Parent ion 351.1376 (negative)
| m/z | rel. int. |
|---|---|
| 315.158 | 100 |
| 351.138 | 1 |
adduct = [M+Cl]-
candidate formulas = C16H25FO5 (-1.3 ppm), C11H26ClFN4O3 (+1.4 ppm), C20H20N4 (-1.9 ppm), C19H24O4 (+2.3 ppm), C9H25FN6O3S (-3.4 ppm); 14 CHNOPSFCl formulas within 5 ppm
formula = C19H24O4
precursor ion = C19H24ClO4-
rdbe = 8
class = Dibenzylbutane lignans
smiles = COc1cc(CC(C)C(C)Cc2ccc(O)c(O)c2)ccc1O
name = Heminordihydroguaiaretic acid
instrument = Orbitrap ID-X
collision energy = NCE 20%
